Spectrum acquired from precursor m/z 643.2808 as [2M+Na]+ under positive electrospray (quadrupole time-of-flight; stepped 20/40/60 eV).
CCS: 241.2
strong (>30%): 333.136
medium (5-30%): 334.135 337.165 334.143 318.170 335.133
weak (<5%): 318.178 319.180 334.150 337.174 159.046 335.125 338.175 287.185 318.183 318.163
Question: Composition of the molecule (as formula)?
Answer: C14H22N4O2S
Question: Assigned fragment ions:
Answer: 333.136 C14H22N4NaO2S+
Question: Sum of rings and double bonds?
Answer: 6
Question: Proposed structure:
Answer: CC(C)Cc1nc(C(=O)N2CCC(NC(N)=O)CC2)cs1
